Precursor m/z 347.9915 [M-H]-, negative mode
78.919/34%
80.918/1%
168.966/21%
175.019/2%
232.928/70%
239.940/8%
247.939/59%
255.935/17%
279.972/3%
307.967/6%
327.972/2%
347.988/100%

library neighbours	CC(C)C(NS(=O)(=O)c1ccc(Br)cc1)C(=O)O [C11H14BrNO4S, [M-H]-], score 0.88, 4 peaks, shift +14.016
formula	C12H16BrNO4S
fragments	168.966 C7H6Br-, 78.919 Br-
groups	carboxylic acid; sulfonamide; benzene ring; aryl bromide
smiles	Cc1cc(Br)ccc1S(=O)(=O)NC(C(=O)O)C(C)C
instrument	Bruker timsTOF Pro 2
collision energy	stepped 20/40/60 eV
ccs	166.8
